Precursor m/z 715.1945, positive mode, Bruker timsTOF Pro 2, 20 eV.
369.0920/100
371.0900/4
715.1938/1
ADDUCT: [2M+Na]+
NEUTRAL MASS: 346.1021
FORMULA: C14H22N2O4S2
PRECURSOR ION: C28H44N4NaO8S4+
